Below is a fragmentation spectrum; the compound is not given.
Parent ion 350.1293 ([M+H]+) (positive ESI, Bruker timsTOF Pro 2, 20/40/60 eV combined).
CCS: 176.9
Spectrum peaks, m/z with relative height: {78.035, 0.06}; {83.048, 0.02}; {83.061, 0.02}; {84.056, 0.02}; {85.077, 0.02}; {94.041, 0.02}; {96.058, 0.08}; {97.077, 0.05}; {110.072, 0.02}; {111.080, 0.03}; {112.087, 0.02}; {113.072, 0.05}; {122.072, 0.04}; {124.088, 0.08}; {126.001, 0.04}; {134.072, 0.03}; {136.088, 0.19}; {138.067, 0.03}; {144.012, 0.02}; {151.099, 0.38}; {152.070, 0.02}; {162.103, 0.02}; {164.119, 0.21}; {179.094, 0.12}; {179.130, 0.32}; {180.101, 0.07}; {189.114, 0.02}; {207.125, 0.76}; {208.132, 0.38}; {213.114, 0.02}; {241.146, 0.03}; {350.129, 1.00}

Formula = C15H19N5O3S
Smiles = CCn1nccc1N1CCCC(NS(=O)(=O)c2ccccn2)C1=O
Name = N-[1-(1-ethyl-1H-pyrazol-5-yl)-2-oxopiperidin-3-yl]pyridine-2-sulfonamide
